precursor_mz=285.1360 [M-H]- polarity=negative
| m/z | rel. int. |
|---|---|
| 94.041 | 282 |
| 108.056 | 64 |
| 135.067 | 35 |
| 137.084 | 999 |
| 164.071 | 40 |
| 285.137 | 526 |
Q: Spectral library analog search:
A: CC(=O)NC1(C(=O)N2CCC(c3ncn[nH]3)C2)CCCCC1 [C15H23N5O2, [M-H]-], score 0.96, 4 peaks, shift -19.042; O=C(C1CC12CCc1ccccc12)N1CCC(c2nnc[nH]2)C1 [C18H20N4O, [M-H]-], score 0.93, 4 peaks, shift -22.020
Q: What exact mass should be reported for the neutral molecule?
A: 286.1430
Q: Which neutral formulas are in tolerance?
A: C15H18N4O2 (+1.1 ppm), C11H23FO7 (+1.7 ppm), C10H21F3N4S (-2.2 ppm); 24 CHNOPSFCl formulas within 10 ppm
Q: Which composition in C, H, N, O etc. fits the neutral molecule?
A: C15H18N4O2
Q: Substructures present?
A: amide, phenol, benzene ring, pyrrolidine
Q: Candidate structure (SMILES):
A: Cc1ccc(C(=O)N2CCC(c3nnc[nH]3)C2)c(O)c1C
Q: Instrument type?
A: Bruker timsTOF Pro 2
Q: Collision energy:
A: stepped 20/40/60 eV
Q: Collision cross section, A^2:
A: 167.6
